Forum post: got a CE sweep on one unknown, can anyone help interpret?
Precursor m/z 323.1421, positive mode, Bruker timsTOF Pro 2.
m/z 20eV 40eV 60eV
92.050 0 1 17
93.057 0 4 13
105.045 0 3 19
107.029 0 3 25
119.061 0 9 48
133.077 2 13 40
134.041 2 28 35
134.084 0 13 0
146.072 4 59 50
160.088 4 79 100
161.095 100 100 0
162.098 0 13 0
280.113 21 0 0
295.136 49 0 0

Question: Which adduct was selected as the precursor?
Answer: [M+H]+
Question: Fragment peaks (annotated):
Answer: 280.113 C16H13FN4+; 134.041 C8H5FN+; 133.077 C8H9N2+; 107.029 C7H4F+
Question: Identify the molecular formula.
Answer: C17H15FN6
Question: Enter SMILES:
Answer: Cc1ccc(NCc2cc(C#N)ccc2F)cc1-n1nnnc1C
